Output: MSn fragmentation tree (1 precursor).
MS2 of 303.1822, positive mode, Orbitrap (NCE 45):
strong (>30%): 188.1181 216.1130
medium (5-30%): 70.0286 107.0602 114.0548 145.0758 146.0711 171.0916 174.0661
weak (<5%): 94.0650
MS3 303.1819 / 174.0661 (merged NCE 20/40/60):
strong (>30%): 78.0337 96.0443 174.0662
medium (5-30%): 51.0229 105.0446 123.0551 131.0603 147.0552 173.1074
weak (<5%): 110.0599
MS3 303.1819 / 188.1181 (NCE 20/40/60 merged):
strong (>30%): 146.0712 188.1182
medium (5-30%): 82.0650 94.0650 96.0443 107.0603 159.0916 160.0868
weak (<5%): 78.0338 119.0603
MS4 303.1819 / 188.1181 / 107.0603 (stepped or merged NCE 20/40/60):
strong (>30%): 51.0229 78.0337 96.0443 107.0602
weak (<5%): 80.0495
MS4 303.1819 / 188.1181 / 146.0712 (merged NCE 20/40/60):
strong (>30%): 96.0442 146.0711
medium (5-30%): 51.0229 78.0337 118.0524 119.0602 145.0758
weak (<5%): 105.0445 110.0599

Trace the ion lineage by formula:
C16H23N4O2+, minus C5H9NO2 gives C11H14N3+, minus C5H7N gives C6H7N2+
C16H23N4O2+, minus C5H9NO2 gives C11H14N3+, minus C3H6 gives C8H8N3+
ADDUCT	[M+H]+
FORMULA	C16H22N4O2
SMILES	O=C(N1CCOCC1)N1CCC2CN(c3ccccn3)CC21
NAME	4-[5-(pyridin-2-yl)-octahydropyrrolo[3,4-b]pyrrole-1-carbonyl]morpholine
